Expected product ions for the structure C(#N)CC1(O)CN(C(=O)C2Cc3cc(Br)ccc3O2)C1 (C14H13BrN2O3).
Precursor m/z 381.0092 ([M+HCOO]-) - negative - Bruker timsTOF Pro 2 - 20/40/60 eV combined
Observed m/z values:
strong (>30%): 265.9826 [C11H9BrNO2-] 293.9768 [C12H9BrNO3-] 335.0036 [C14H12BrN2O3-]
medium (5-30%): 78.9189 [Br-] 111.0565 [C5H7N2O-] 151.0515 [C7H7N2O2-] 222.9394 [C9H4BrO2-] 224.9558 [C9H6BrO2-] 307.9929 [C13H11BrNO3-]
weak (<5%): 124.0401 [C6H6NO2-] 150.0435 [C7H6N2O2-] 194.9453 [C8H4BrO-] 236.9575 [C10H6BrO2-] 251.9653 [C10H7BrNO2-] 303.9628 [C13H7BrNO3-]
Ion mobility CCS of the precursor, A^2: 180.2
